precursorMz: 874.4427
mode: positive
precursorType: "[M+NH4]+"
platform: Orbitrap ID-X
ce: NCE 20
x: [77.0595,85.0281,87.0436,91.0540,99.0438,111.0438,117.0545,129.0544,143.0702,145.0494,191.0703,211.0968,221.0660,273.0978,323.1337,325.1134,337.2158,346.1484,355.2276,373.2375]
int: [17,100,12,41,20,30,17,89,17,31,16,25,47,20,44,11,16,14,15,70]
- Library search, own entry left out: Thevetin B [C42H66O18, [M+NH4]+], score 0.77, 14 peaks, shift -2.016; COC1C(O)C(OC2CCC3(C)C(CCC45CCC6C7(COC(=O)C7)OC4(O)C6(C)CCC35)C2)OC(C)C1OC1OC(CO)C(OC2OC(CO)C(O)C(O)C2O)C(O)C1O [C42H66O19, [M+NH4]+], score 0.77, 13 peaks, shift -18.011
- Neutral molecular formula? C42H64O18
- Fragment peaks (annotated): 373.2375 C23H33O4+, 323.1337 C13H23O9+, 221.0660 C8H13O7+, 129.0544 C6H9O3+, 85.0281 C4H5O2+
- Structure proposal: C12CCC3CC(OC4OC(C)C(OC5OC(COC6OC(CO)C(O)C(O)C6O)C(O)C(O)C5O)C(OC)C4O)CCC3(C)C1CC1C(=C)C(C3=CC(=O)OC3)CCC12O
